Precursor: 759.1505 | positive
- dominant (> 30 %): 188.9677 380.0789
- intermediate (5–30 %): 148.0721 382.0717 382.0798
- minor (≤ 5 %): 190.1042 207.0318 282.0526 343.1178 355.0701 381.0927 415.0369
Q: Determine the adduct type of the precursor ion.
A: [2M+H]+
Q: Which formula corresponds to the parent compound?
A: C18H18FNO3S2
Q: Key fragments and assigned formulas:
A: 380.0789 C18H19FNO3S2+; 188.9677 C6H5O3S2+
Q: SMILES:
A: CS(=O)(=O)c1ccc(C(=O)N2CC3(CCCC3)c3cccc(F)c32)s1
Q: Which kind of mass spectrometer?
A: Bruker timsTOF Pro 2
Q: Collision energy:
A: stepped 20/40/60 eV
Q: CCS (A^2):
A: 250.1
